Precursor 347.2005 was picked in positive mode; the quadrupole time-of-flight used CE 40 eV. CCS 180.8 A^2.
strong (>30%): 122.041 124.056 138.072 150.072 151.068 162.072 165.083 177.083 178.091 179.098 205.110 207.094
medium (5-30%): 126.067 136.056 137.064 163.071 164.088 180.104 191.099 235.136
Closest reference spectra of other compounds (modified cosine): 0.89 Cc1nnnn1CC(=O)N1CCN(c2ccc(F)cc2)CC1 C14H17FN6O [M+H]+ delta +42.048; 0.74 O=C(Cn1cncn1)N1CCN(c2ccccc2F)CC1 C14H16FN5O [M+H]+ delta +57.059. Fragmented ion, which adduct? [M+H]+. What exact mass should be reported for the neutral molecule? 346.1917. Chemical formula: C17H23FN6O. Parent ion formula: C17H24FN6O+. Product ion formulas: 205.110 C10H13N4O+; 179.098 C10H12FN2+; 178.091 C10H11FN2+; 151.068 C8H8FN2+; 138.072 C8H9FN+. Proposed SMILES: CC(C)(C)c1nnnn1CC(=O)N1CCN(c2ccccc2F)CC1. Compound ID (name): 2-(5-tert-butyl-1H-1,2,3,4-tetrazol-1-yl)-1-[4-(2-fluorophenyl)piperazin-1-yl]ethan-1-one.
